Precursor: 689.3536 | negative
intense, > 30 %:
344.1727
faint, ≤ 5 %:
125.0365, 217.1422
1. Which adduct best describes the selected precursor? [2M-H]-
2. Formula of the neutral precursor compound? C17H23N5O3
3. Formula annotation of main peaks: 344.1727 C17H22N5O3-
4. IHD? 9
5. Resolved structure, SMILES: COc1cc(C(=O)N2CC(c3nc(C(C)C)n[nH]3)C(C3CC3)C2)on1
6. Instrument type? Bruker timsTOF Pro 2
7. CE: 20/40/60 eV combined
8. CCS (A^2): 271.7
